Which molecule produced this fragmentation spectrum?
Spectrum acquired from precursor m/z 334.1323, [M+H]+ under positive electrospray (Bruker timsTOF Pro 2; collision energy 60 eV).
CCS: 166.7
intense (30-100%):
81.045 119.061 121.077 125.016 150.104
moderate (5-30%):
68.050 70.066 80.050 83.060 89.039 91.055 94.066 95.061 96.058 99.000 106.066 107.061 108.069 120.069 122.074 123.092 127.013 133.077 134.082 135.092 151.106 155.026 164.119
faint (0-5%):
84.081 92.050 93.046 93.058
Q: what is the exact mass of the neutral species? 333.1244
Looking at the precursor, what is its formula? C17H21ClN3O2+
Fragment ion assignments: 125.016 C7H6Cl+, 121.077 C7H9N2+, 81.045 C4H5N2+
m/z 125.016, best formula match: C7H6Cl+
What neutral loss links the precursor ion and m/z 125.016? C10H15N3O2
Which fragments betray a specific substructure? 125.016 = chlorobenzyl
What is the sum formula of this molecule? C17H20ClN3O2
What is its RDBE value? 9
Substructure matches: amide; benzene ring; piperidine; pyrazole; aryl chloride
Inferred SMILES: Cc1c(Cl)cccc1OCC(=O)N1CCCC(c2ccn[nH]2)C1
